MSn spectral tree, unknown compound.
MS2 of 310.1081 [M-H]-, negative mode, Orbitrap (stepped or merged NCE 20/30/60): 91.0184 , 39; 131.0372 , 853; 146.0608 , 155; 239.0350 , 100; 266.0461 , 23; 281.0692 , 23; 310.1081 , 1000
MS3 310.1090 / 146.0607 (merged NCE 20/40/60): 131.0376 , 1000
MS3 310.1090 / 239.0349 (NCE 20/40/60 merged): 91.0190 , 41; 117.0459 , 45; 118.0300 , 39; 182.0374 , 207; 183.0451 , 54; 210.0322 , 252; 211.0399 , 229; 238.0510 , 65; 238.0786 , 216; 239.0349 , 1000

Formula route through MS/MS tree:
C18H16NO4-, minus C9H8O3 gives C9H8NO-
Formula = C18H17NO4
Class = Benzenoids > Phenol ethers
Smiles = CCOc1ccc(-c2oncc2-c2ccc(OC)cc2)c(O)c1
